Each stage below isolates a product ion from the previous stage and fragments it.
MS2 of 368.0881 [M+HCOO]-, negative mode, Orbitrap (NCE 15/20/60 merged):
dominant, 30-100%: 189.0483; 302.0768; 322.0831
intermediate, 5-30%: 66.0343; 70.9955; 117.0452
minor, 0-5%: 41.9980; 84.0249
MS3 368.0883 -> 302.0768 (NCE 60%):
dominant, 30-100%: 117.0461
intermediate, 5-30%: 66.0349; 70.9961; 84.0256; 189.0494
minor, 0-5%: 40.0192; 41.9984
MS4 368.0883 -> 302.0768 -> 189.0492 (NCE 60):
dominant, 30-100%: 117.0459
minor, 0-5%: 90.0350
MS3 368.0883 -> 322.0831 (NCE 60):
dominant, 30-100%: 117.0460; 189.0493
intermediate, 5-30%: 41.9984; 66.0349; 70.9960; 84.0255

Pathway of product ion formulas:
C16H16F2N3O3S- -(CH3FO2)-> C15H13FN3OS- -(C5H4FNO)-> C10H9N2S-
C16H16F2N3O3S- -(CH2O2)-> C15H14F2N3OS-
Formula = C15H15F2N3OS
Smiles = Cc1csc(-c2ccc(NC(=O)N3CCC(F)(F)C3)cc2)n1
Name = 3,3-difluoro-N-[4-(4-methyl-1,3-thiazol-2-yl)phenyl]pyrrolidine-1-carboxamide
